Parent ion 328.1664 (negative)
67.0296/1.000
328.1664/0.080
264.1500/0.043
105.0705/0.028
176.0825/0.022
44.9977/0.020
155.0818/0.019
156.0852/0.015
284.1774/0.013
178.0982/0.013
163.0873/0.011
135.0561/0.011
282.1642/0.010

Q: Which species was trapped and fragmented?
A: [M-H]-
Q: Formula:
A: C18H23N3O3
Q: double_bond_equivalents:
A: 9
Q: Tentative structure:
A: Cc1ccccc1CNC1CC(Cn2cc(C(=O)O)cn2)CC1O
Q: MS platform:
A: Orbitrap ID-X
Q: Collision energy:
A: NCE 30
